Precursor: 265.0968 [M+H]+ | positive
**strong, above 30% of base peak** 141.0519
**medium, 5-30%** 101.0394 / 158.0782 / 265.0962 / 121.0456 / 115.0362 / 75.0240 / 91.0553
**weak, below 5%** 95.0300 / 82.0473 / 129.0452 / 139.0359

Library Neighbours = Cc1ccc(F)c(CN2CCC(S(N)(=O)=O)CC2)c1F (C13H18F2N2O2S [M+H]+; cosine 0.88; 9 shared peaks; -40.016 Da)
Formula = C11H12F4N2O
Precursor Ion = C11H13F4N2O+
Fragments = 75.0240 C3H4FO+
Groups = urea, benzene ring, aryl fluoride
Smiles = O=C(NCCc1ccc(F)c(F)c1)NCC(F)F
Instrument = Bruker timsTOF Pro 2
Collision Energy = 20/40/60 eV combined
Ccs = 151.3
